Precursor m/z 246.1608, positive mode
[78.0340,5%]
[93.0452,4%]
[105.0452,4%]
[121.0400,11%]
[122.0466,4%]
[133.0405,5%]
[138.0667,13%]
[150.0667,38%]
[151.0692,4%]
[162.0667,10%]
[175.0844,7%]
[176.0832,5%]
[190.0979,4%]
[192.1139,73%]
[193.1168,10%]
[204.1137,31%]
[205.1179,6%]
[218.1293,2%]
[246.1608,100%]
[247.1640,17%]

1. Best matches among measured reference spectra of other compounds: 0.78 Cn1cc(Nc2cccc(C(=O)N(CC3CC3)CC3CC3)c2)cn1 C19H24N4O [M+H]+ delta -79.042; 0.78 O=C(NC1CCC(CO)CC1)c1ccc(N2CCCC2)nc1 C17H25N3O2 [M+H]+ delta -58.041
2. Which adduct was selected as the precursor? [M+H]+
3. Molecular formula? C14H19N3O
4. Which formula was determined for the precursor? C14H20N3O+
5. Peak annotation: 204.1137 C11H14N3O+; 192.1139 C10H14N3O+; 150.0667 C7H8N3O+
6. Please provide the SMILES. C1CC1CN(CC1CC1)c1cc(C(N)=O)ccn1
7. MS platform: Bruker timsTOF Pro 2
8. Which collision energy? 20/40/60 eV combined
9. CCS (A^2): 159.5
